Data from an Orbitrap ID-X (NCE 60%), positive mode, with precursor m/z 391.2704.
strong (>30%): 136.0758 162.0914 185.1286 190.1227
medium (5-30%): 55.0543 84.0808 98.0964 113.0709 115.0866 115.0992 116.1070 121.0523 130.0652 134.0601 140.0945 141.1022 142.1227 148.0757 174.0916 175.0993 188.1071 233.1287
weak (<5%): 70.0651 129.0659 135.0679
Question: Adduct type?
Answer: [M+H]+
Question: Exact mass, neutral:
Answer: 390.2631
Question: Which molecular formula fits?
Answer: C21H34N4O3
Question: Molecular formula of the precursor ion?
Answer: C21H35N4O3+
Question: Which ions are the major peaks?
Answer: 190.1227 C12H16NO+, 185.1286 C9H17N2O2+, 136.0758 C8H10NO+
Question: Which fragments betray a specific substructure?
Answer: 84.0808 = tetrahydropyridinium (piperidine type)
Question: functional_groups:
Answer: methoxy, tertiary amine, aniline nitrogen, urea, benzene ring, piperidine, morpholine
Question: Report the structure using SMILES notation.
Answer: COc1ccccc1N1CCC(NC(=O)NCCN2CCOC(C)(C)C2)CC1
